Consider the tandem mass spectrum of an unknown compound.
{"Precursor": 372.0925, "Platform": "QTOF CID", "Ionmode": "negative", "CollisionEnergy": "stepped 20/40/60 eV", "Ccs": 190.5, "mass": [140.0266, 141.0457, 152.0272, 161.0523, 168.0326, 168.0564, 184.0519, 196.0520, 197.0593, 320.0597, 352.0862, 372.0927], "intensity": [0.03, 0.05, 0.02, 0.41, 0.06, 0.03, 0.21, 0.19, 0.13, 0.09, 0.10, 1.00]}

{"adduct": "[M-H]-", "precursor_ion": "C19H16ClFN3O2-", "fragments": "352.0862 C19H15ClN3O2-; 320.0597 C18H11ClN3O-; 196.0520 C11H6N3O-; 184.0519 C10H6N3O-; 161.0523 C9H6FN2-; 141.0457 C9H5N2-", "formula": "C19H17ClFN3O2", "rdbe": "12", "groups": "amide, methoxy, benzene ring, pyrazole, aryl fluoride, aryl chloride", "smiles": "COC(CNC(=O)c1c[nH]nc1-c1ccccc1F)c1cccc(Cl)c1"}
